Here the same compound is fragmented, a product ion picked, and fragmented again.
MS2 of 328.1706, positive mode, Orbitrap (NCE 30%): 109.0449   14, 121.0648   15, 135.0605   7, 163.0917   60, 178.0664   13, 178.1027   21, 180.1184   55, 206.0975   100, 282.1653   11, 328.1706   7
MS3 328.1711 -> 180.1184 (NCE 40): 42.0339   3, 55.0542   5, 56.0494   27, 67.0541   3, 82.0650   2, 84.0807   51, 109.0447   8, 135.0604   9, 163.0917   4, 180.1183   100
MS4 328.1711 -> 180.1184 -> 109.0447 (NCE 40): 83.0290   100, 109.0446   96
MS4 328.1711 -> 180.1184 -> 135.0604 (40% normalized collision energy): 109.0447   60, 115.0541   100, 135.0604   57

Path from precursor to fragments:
C20H23FNO2+ -(C9H8O2)-> C11H15FN+ -(C4H9N)-> C7H6F+
C20H23FNO2+ -(C9H8O2)-> C11H15FN+ -(C2H7N)-> C9H8F+
Q: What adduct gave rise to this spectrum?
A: [M+H]+
Q: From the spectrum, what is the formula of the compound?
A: C20H22FNO2
Q: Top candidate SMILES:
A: O=C(C(O)Cc1ccccc1)N1CCC(c2ccc(F)cc2)CC1
